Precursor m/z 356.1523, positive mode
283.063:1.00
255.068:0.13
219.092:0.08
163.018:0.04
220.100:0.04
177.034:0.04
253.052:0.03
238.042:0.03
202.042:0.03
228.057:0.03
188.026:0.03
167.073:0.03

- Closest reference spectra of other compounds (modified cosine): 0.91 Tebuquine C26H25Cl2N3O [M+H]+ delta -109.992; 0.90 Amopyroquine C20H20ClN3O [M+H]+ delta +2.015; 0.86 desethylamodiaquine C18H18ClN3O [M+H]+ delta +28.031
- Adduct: [M+H]+
- Molecule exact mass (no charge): 355.1451
- Formula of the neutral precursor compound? C20H22ClN3O
- Assign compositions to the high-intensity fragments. 283.063 C16H12ClN2O+, 255.068 C15H12ClN2+, 253.052 C15H10ClN2+, 238.042 C15H9ClN+, 220.100 C15H12N2+, 219.092 C15H11N2+
- Compound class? Organoheterocyclic compounds > Quinolines and derivatives > Aminoquinolines and derivatives
- Which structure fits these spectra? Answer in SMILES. c1c(Cl)ccc2c(Nc3ccc(O)c(CN(CC)CC)c3)ccnc12
- Name: amodiaquine
- MS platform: Orbitrap ID-X, MSn scans merged into one pseudo-MS2
- Energy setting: merged NCE 20/30/40/60
